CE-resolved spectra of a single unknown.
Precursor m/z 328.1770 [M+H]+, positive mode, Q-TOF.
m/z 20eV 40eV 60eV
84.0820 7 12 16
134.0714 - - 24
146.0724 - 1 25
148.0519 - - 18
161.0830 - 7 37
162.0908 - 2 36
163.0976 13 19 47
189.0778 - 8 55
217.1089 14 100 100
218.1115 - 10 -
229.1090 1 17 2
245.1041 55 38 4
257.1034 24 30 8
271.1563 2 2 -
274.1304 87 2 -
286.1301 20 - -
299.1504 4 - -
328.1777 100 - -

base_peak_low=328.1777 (C17H22N5O2+); base_peak_high=217.1089 (C11H13N4O+)
{"fragments": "286.1301 C14H16N5O2+, 274.1304 C13H16N5O2+, 257.1034 C13H13N4O2+, 245.1041 C12H13N4O2+, 229.1090 C12H13N4O+, 217.1089 C11H13N4O+, 189.0778 C9H9N4O+, 163.0976 C8H11N4+", "formula": "C17H21N5O2", "smiles": "O=C(Nc1cnc2c(c1)c(C)nn2C)C1CC(=O)N(CC2CC2)C1"}
